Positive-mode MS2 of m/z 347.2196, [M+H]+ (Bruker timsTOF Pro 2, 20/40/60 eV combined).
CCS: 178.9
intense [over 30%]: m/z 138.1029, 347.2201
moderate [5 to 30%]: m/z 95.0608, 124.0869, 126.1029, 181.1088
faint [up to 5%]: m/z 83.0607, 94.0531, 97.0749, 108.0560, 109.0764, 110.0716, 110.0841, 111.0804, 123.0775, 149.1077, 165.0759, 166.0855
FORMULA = C17H26N6O2
SMILES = CN(C)c1ncc(CNC(=O)C2CCCOC2c2cnn(C)c2)n1C
